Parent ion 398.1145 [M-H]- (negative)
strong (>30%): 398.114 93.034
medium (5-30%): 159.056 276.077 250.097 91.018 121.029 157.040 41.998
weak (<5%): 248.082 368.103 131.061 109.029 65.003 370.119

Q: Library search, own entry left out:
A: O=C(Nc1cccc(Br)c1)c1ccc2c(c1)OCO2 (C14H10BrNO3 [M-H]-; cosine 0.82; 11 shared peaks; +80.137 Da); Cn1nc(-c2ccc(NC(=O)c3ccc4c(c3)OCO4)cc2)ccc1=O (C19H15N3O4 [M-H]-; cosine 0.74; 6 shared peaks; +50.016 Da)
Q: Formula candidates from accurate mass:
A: C23H17N3O4 (-0.3 ppm), C18H20F3N3O2S (-2.6 ppm), C12H19F6N3O5 (-2.8 ppm); 79 CHNOPSFCl formulas within 5 ppm
Q: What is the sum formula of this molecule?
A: C23H17N3O4
Q: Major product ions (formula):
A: 276.077 C16H10N3O2-, 159.056 C9H7N2O-, 93.034 C6H5O-
Q: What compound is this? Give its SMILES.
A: Cc1nc2ccccc2c(=O)n1-c1cccc(NC(=O)c2ccc3c(c2)OCO3)c1
Q: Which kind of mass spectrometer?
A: Orbitrap ID-X
Q: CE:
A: merged NCE 20/60
